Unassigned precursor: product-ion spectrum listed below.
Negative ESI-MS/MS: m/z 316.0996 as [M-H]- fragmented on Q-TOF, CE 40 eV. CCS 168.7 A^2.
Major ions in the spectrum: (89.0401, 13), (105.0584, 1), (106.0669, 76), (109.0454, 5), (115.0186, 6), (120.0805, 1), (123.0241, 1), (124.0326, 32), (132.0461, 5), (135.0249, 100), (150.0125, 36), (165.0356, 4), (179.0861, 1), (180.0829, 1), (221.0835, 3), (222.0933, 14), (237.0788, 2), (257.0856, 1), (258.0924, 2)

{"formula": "C17H16FNO4", "smiles": "COc1ccc(CC(=O)Nc2ccc(C(=O)O)c(C)c2)cc1F"}
